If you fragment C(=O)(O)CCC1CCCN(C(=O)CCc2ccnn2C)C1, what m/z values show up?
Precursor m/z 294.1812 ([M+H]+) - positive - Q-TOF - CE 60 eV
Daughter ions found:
**intense (over 30%)** 95.061 [C5H7N2+], 96.081 [C6H10N+]
**moderate (5 to 30%)** 109.076 [C6H9N2+]
**faint (up to 5%)** 77.039 [C6H5+], 79.055 [C6H7+], 80.050 [C5H6N+], 81.058 [C5H7N+], 81.070 [C6H9+], 82.066 [C5H8N+], 94.053 [C5H6N2+], 137.071 [C7H9N2O+], 140.107 [C8H14NO+]
CCS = 159.7
